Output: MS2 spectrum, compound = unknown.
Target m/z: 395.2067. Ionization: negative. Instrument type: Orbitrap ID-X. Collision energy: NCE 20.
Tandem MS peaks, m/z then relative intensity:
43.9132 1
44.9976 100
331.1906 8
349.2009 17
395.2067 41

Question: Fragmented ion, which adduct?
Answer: [M+HCOO]-
Question: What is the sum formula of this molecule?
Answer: C20H30O5
Question: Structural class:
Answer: Prenol lipids / Diterpenoids
Question: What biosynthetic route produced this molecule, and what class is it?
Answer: Terpenoids; Diterpenoids
Question: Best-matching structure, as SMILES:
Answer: C=C1C(=O)C23C(O)CC4C(C)(C)CCC(O)C4(CO)C2CCC1C3O
Question: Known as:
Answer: kamebakaurin
Question: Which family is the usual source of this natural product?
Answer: Lamiaceae
